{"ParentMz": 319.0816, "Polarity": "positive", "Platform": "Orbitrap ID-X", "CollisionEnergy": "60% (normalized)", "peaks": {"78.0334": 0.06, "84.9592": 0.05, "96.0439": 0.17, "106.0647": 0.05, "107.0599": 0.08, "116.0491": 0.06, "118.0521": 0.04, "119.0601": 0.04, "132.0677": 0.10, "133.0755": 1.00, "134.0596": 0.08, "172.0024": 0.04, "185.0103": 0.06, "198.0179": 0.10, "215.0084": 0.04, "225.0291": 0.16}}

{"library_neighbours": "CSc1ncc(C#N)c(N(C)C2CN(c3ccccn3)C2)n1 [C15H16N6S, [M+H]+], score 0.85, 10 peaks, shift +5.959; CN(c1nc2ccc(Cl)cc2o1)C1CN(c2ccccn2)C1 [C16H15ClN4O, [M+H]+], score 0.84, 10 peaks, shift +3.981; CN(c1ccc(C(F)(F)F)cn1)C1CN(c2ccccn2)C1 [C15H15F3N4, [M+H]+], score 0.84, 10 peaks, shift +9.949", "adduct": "[M+H]+", "neutral_mass": "318.0751", "formula": "C15H12F2N4S", "precursor_ion": "C15H13F2N4S+", "fragments": "225.0291 C10H7F2N2S+; 198.0179 C9H6F2NS+; 133.0755 C8H9N2+; 132.0677 C8H8N2+; 107.0599 C6H7N2+", "smiles": "Fc1cc(F)c2nc(NC3CN(c4ccccn4)C3)sc2c1"}
